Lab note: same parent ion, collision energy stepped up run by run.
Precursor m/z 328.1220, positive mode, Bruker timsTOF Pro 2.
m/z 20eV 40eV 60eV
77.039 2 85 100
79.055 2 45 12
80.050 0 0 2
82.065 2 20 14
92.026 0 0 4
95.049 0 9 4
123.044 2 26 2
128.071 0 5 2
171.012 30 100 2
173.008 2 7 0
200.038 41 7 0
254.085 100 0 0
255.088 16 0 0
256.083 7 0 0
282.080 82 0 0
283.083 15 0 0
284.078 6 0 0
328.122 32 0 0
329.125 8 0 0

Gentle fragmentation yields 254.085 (C12H16NO3S+) as the main ion, while stronger fragmentation makes 77.039 (C6H5+) the main ion.
{"adduct": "[M+H]+", "fragments": "282.080 C13H16NO4S+; 254.085 C12H16NO3S+; 200.038 C8H10NO3S+; 171.012 C7H7O3S+; 123.044 C7H7O2+; 82.065 C5H8N+; 79.055 C6H7+; 77.039 C6H5+", "formula": "C15H21NO5S", "smiles": "CCOC(=O)C1CCN(S(=O)(=O)c2ccccc2OC)CC1"}
